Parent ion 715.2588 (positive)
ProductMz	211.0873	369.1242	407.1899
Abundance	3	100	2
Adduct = [2M+Na]+
Formula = C18H22N2O3S
Fragments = 369.1242 C18H22N2NaO3S+
Smiles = Cc1ccc(-c2nc(CNS(=O)(=O)C3CC4CCCC43)co2)cc1
Instrument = Bruker timsTOF Pro 2
Collision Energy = stepped 20/40/60 eV
Ccs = 248.8
